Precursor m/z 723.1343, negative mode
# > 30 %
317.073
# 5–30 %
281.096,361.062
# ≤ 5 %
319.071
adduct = [2M-H]-
neutral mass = 362.0703
formula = C14H19ClN2O5S
smiles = CC(CN1CCOCC1)NS(=O)(=O)c1ccc(C(=O)O)c(Cl)c1
instrument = Bruker timsTOF Pro 2
collision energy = 40 eV
ccs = 248.0
